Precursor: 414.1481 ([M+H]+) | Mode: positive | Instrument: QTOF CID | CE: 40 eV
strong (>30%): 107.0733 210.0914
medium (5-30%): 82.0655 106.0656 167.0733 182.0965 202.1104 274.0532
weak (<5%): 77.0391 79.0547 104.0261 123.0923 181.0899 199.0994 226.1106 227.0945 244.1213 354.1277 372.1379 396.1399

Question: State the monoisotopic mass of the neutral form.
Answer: 413.1409
Question: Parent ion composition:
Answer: C21H24N3O4S+
Question: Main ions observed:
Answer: 210.0914 C14H12NO+; 107.0733 C7H9N+; 106.0656 C7H8N+
Question: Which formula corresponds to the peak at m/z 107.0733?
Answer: C7H9N+
Question: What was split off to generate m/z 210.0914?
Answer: C7H12N2O3S
Question: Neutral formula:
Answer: C21H23N3O4S
Question: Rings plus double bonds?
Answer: 12
Question: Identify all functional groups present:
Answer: amide, lactam, aniline nitrogen, sulfonamide, benzene ring, pyrrolidine
Question: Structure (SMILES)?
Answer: Cc1ccc(NS(=O)(=O)c2ccc(C(=O)N3C4CCC3CC(=O)NC4)cc2)cc1
